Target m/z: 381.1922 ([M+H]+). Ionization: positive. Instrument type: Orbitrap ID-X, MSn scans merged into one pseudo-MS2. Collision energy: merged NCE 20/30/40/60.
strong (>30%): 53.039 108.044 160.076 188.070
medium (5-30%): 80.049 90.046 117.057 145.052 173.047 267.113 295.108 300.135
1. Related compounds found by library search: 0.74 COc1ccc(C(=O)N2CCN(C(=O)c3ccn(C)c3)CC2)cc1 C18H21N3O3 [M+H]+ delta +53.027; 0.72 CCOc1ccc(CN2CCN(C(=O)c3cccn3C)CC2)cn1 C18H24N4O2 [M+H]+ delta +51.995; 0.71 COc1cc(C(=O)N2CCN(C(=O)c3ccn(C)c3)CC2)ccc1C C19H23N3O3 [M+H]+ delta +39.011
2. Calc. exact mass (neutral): 380.1848
3. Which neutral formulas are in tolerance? C21H24N4O3 (+0.2 ppm), C19H26F2N4S (+0.8 ppm), C15H25N8O2P (+2.9 ppm), C20H28O7 (+3.7 ppm), C18H31ClF2N2S (-4.0 ppm); 35 CHNOPSFCl formulas within 5 ppm
4. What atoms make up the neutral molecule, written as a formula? C21H24N4O3
5. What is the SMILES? COc1ccc2[nH]cc(CC(=O)N3CCN(C(=O)c4cccn4C)CC3)c2c1
